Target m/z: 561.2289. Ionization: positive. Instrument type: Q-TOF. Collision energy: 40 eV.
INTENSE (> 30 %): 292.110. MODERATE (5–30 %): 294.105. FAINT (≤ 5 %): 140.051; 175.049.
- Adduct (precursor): [2M+Na]+
- What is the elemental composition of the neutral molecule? C12H19N3O2S
- Any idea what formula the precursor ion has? C24H38N6NaO4S2+
- Which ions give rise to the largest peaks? 175.049 C7H8N2NaO2+; 140.051 C5H11NNaS+
- Structural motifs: urea, thioether
- SMILES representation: Cc1nc(CNC(=O)NCC2CCCS2)oc1C
